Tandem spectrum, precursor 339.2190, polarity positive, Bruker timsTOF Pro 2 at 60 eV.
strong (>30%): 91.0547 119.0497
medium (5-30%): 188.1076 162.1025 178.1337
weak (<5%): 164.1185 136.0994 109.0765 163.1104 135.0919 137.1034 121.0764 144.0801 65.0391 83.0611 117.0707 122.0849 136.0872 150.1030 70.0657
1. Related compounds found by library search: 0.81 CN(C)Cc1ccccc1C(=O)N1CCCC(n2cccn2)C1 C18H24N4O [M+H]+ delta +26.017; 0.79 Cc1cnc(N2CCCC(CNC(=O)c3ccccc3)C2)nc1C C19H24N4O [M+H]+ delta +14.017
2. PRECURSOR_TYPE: [M+H]+
3. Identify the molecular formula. C20H26N4O
4. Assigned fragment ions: 188.1076 C12H14NO+, 178.1337 C10H16N3+, 162.1025 C9H12N3+, 119.0497 C8H7O+, 91.0547 C7H7+
5. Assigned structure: Cc1cccc(C(=O)N2CCN(c3cc(C)nc(C(C)C)n3)CC2)c1
